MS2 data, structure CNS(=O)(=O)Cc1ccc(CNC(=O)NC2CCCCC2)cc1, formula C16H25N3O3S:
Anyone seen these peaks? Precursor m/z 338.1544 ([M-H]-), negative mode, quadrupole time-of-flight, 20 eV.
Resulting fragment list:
ABUNDANT [> 30 %]:
93.997 [CH4NO2S-], 118.067 [C8H8N-], 243.151 [C15H19N2O-]
LOW ABUNDANCE [≤ 5 %]:
64.970 [HO2S-], 338.157 [C16H24N3O3S-]
